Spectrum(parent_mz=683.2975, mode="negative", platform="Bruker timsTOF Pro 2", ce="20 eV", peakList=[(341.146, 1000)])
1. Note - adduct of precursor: [2M-H]-
2. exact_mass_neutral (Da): 342.1528
3. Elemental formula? C13H17F3N8
4. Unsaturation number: 8
